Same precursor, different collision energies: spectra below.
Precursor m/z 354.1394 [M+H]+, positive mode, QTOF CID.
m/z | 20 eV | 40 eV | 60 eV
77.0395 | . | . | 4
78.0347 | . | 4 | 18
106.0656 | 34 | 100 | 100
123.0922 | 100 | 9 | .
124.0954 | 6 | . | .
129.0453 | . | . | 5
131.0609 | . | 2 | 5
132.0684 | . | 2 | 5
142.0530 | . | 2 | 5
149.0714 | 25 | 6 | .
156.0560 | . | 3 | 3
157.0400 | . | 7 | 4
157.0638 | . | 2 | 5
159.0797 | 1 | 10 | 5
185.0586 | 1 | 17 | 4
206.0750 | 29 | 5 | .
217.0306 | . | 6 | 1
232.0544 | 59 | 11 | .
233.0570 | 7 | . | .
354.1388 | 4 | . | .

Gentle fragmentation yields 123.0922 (C7H11N2+) as the main ion, while stronger fragmentation makes 106.0656 (C7H8N+) the main ion.
Formula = C18H19N5OS
Smiles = CSc1cnn(-c2ccccc2)c1NC(=O)NC(C)c1ccccn1
